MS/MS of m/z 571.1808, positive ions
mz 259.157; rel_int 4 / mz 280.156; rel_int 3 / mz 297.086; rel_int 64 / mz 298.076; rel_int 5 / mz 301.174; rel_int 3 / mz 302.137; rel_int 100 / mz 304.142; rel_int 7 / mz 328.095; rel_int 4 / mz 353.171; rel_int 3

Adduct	[2M+Na]+
Formula	C14H14N2O4
Instrument	Bruker timsTOF Pro 2
Collision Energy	20 eV
Ccs	284.9
